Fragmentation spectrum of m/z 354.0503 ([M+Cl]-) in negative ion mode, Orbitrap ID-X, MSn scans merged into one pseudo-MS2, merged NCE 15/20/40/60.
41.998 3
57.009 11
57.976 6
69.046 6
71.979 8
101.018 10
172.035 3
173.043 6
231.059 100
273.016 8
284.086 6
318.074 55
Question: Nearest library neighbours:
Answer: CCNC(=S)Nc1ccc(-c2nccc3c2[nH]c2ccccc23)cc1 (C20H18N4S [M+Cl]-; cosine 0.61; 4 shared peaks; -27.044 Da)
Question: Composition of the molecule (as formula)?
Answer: C15H17N3OS2
Question: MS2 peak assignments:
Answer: 318.074 C15H16N3OS2-, 231.059 C12H11N2OS-, 57.009 CHN2O-
Question: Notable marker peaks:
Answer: 41.998 = cyanate
Question: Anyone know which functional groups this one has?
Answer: amide; benzene ring; thiophene
Question: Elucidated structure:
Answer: CCNC(=S)NNC(=O)c1csc(C)c1-c1ccccc1
